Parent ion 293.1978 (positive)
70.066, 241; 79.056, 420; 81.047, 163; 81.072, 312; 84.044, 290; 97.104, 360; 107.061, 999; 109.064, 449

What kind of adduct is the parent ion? [M+H]+
Which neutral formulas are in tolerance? C8H24N10S (-0.3 ppm), C12H25FN4O3 (-1.9 ppm), C15H24N4O2 (+2.0 ppm), C14H29ClN2O2 (-4.2 ppm), C10H25ClN8 (+5.0 ppm); 10 CHNOPSFCl formulas within 10 ppm
Which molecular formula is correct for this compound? C15H24N4O2
Assign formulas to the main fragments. 109.064 C7H9O+; 107.061 C6H7N2+; 84.044 C4H6NO+; 70.066 C4H8N+
Structure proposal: CC(Cn1cccn1)(NC(=O)C1CCCCCC1)C(N)=O
Which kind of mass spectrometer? Bruker timsTOF Pro 2
CE: 60 eV
CCS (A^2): 169.3
